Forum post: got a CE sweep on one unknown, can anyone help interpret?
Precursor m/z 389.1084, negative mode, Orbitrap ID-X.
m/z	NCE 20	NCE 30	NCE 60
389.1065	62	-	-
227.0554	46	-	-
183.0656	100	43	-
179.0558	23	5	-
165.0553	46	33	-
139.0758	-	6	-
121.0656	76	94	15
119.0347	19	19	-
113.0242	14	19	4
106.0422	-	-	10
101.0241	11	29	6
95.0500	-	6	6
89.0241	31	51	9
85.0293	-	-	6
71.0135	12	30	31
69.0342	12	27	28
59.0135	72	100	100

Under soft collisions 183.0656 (C9H11O4-) leads; under hard collisions 59.0135 (C2H3O2-) leads.
adduct: [M-H]-
formula: C16H22O11
smiles: CC1OC(=O)CC2C(C(=O)O)=COC(OC3OC(CO)C(O)C(O)C3O)C12
main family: Oleaceae
